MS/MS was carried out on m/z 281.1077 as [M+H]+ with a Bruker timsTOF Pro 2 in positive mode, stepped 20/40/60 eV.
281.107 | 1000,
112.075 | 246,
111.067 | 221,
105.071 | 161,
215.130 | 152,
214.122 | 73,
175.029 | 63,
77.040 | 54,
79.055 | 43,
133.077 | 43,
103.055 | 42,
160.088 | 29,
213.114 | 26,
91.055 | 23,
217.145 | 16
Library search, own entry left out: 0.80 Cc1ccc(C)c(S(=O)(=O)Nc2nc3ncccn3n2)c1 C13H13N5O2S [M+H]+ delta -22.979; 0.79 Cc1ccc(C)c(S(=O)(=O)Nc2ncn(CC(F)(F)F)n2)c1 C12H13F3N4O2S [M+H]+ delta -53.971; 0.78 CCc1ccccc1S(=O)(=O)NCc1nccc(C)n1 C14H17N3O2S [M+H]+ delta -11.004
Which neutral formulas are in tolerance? C12H13F5N2 (+1.9 ppm), C11H21ClN2O2S (-2.9 ppm), C12H22ClO3P (+3.3 ppm), C12H16N4O2S (+3.7 ppm), C7H17ClN8S (+6.7 ppm); 31 CHNOPSFCl formulas within 10 ppm
What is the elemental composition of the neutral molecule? C12H16N4O2S
Which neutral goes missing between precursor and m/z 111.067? C8H10O2S
Structure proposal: CCc1n[nH]c(NS(=O)(=O)c2cc(C)ccc2C)n1
Common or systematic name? N-(3-ethyl-1H-1,2,4-triazol-5-yl)-2,5-dimethylbenzene-1-sulfonamide
